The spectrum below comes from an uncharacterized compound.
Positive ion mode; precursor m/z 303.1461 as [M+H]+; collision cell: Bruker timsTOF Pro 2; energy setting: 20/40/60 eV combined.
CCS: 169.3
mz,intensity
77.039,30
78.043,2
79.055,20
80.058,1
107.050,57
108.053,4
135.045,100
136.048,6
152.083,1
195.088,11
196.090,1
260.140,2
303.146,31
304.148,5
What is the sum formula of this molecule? C15H18N4O3
Assigned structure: Nc1nnc(C2CCCN(C(=O)c3ccoc3C3CC3)C2)o1
